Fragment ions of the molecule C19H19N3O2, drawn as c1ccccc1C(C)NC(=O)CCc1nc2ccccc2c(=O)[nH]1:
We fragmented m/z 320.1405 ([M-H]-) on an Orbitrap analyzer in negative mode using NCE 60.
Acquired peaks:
Ion m/z = 199.0512,173.0720,171.0564,158.0486,41.9984
Abundance = 0.04,0.11,1.00,0.07,0.04
assignment = C11H7N2O2-,C10H9N2O-,C10H7N2O-,C9H6N2O-,CNO-
